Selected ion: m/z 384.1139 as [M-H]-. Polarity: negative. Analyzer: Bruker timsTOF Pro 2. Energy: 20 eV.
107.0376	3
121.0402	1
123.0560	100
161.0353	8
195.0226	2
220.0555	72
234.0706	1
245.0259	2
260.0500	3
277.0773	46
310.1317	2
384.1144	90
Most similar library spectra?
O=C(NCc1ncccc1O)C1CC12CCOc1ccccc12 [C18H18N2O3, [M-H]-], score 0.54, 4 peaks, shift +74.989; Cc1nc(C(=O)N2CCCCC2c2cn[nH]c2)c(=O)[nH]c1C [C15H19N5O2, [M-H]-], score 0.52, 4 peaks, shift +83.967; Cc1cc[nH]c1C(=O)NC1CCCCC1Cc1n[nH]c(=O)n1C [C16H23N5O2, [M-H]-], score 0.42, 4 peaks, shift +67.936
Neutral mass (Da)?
385.1209
Candidate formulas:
C18H19N5O3S (+0.8 ppm), C16H24N3O4PS (-3.5 ppm), C12H21F2N5O5S (-5.1 ppm), C23H19N3OS (-9.6 ppm); 122 CHNOPSFCl formulas within 10 ppm
Predicted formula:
C18H19N5O3S
Sum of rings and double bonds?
12
Top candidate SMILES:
COc1ccc(-n2c(C)nnc2SCC(=O)NCc2ncccc2O)cc1
Compound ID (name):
N-[(3-hydroxypyridin-2-yl)methyl]-2-{[4-(4-methoxyphenyl)-5-methyl-4H-1,2,4-triazol-3-yl]sulfanyl}acetamide
